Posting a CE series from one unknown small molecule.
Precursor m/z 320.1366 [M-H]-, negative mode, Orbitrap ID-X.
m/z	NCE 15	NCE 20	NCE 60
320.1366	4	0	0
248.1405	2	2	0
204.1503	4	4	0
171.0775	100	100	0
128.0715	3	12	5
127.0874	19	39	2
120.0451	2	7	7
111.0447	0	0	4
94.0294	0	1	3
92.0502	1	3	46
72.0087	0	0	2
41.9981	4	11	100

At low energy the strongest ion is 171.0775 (C7H11N2O3-), but at high energy 41.9981 (CNO-) outgrows it.
Formula	C14H19N5O4
Smiles	[N-]=[N+]=Nc1ccccc1COC(=O)NCCCCC(N)C(=O)O
